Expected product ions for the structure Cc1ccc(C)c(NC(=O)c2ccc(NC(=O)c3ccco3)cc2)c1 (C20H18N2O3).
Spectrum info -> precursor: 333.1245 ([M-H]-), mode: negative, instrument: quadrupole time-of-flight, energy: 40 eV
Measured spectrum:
Tall (30-100%) | 118.0301; 265.0986
Medium (5-30%) | 67.0185; 92.0502; 146.0607; 222.0912; 247.0866
Short (0-5%) | 120.0816; 239.1197
CCS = 192.6
